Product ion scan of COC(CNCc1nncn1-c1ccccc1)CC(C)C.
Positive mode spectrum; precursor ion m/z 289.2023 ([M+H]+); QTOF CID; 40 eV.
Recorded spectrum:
intense (>30%): 146.072 [C8H8N3+]
moderate (5-30%): 83.086 [C6H11+],112.112 [C7H14N+]
faint (<5%): 70.065 [C4H8N+],77.039 [C6H5+],81.070 [C6H9+],91.054,104.050,144.139 [C8H18NO+]
Collision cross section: 172.5
